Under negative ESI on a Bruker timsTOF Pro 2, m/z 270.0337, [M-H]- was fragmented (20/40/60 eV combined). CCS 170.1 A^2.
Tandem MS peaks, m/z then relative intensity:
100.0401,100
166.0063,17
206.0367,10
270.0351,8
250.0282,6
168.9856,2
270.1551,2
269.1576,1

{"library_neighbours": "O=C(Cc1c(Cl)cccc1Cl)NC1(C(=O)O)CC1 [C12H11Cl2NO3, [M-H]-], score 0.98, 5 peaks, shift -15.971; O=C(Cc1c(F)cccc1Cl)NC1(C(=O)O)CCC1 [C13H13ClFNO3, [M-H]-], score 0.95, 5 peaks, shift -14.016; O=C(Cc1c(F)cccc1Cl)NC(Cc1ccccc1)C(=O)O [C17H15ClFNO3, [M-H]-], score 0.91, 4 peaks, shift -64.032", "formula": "C12H11ClFNO3", "fragments": "250.0282 C12H9ClNO3-, 206.0367 C11H9ClNO-, 166.0063 C8H5ClNO-, 100.0401 C4H6NO2-", "smiles": "O=C(Cc1c(F)cccc1Cl)NC1(C(=O)O)CC1"}
